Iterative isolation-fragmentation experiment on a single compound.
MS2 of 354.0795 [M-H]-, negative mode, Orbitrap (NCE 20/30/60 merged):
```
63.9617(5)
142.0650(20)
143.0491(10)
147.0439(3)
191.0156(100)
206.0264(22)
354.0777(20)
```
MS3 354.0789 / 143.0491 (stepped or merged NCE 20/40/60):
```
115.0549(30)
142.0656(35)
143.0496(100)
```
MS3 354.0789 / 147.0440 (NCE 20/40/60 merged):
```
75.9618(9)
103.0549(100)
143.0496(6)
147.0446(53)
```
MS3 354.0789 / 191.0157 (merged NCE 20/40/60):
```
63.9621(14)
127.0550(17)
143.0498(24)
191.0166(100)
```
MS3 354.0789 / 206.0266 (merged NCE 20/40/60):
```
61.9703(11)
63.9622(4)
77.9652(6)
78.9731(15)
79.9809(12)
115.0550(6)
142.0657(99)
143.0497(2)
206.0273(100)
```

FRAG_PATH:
C19H16NO4S-, minus C10H9NO2S gives C9H7O2-
C19H16NO4S-, minus C9H8O2 gives C10H8NO2S-
FORMULA	C19H17NO4S
SMILES	O=C(O)C(Cc1ccccc1)NS(=O)(=O)c1ccc2ccccc2c1
